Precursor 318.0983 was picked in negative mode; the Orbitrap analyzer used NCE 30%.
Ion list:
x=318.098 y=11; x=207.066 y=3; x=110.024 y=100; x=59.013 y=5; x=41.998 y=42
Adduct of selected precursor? [M-H]-. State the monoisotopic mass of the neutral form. 319.1056. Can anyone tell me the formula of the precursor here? C16H16NO6-. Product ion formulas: 110.024 C5H4NO2-, 59.013 C2H3O2-, 41.998 CNO-. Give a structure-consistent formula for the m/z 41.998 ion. CNO-. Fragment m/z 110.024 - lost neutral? C11H12O4. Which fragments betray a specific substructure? 59.013 = acetate or sugar cross-ring ion, 41.998 = cyanate. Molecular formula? C16H17NO6. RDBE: 9. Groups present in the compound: carboxylic acid, amide, methoxy, benzene ring, furan. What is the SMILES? COc1ccc(C(CC(=O)O)NC(=O)c2ccco2)cc1OC.
